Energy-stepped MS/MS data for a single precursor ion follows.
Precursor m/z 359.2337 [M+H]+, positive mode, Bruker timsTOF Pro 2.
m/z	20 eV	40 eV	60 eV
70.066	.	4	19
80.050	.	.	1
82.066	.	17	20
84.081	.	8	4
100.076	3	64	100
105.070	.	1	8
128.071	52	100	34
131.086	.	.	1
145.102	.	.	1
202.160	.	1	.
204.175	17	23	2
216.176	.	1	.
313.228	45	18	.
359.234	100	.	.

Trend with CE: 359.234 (C21H31N2O3+) dominant early, 100.076 (C5H10NO+) dominant late.
1. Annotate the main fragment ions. 313.228 C20H29N2O+, 204.175 C14H22N+, 128.071 C6H10NO2+, 100.076 C5H10NO+, 82.066 C5H8N+, 70.066 C4H8N+
2. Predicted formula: C21H30N2O3
3. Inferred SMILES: Cc1ccc(CCC2CCN(C(=O)CN3CCCC3C(=O)O)CC2)cc1
